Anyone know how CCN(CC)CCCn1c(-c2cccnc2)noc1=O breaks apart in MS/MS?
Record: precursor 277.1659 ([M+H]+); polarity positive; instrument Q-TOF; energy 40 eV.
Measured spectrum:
78.0349,62% (C5H4N+)
86.0974,42% (C5H12N+)
105.0458,7%
107.0612,5%
112.1131,5% (C7H14N+)
114.1284,10% (C7H16N+)
118.0414,6% (C6H4N3+)
120.0568,18% (C6H6N3+)
132.0564,100% (C7H6N3+)
133.0761,5%
134.0721,9% (C7H8N3+)
160.0883,41% (C9H10N3+)
